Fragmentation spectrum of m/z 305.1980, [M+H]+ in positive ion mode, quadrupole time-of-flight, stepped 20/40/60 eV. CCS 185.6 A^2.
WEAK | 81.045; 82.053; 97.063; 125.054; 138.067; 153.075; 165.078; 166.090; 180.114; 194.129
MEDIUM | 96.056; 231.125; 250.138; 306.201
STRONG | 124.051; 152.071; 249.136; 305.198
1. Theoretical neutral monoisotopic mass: 304.1899
2. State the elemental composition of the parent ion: C16H25N4O2+
3. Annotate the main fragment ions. 249.136 C12H17N4O2+; 231.125 C12H15N4O+; 180.114 C9H14N3O+; 165.078 C7H9N4O+; 152.071 C8H10NO2+; 124.051 C5H6N3O+; 96.056 C4H6N3+; 81.045 C4H5N2+
4. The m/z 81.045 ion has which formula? C4H5N2+
5. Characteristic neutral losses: C4H8 (butene) to 249.136
6. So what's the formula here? C16H24N4O2
7. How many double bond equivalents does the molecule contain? 7
8. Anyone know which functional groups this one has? amide; pyrazole
9. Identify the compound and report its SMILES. CCC(C)n1ncc(NC(=O)c2cc(C(C)(C)C)on2)c1C
